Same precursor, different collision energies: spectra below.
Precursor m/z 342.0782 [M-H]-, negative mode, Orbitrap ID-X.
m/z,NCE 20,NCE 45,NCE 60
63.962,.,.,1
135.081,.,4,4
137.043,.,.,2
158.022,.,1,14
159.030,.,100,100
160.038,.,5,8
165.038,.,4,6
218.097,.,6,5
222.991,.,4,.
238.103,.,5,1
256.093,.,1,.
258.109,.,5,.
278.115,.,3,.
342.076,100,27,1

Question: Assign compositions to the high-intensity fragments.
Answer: 158.022 C7H3F3N-
Question: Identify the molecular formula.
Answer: C16H16F3NO2S
Question: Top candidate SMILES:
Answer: Cc1cc(C)c(S(=O)(=O)Nc2cccc(C(F)(F)F)c2)c(C)c1
Question: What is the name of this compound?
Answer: m-3M3FBS
